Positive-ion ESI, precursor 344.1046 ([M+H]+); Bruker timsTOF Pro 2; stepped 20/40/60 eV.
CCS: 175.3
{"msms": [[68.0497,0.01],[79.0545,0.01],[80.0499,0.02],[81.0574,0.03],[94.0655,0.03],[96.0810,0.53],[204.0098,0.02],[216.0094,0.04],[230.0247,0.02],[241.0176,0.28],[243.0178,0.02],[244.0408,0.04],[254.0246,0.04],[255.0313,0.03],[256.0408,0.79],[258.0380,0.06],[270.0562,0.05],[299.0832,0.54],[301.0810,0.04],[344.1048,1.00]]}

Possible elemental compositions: C15H16F3N3OS (+2.1 ppm), C11H23FN3O2PS2 (+5.8 ppm), C11H23Cl2N5OS (-7.9 ppm); 82 CHNOPSFCl formulas within 10 ppm
What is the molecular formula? C15H16F3N3OS
Precursor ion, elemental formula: C15H17F3N3OS+
Which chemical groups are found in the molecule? amide; tertiary amine; benzene ring; piperidine; thiazole; trifluoromethyl
Molecular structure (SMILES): NC(=O)CN1CCC(c2nc3cc(C(F)(F)F)ccc3s2)CC1
